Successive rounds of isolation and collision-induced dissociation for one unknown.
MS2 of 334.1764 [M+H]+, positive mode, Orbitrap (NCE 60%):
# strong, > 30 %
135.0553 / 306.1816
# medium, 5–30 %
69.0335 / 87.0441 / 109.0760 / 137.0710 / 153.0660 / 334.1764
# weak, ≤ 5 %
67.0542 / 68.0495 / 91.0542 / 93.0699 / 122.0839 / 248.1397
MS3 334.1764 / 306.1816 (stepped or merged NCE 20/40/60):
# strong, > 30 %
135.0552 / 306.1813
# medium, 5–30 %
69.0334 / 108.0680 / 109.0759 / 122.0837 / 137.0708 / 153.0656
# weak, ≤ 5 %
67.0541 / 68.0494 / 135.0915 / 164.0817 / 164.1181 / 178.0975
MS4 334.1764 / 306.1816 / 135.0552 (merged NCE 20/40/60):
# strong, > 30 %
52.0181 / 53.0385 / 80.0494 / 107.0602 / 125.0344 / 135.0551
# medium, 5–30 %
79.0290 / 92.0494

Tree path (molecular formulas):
C17H24N3O4+, minus CO gives C16H24N3O3+, minus C9H17NO2 gives C7H7N2O+
FORMULA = C17H23N3O4
SMILES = O=C(O)C1CCC(C2CCN(C(=O)c3cnc4n3CCC4)CC2)O1
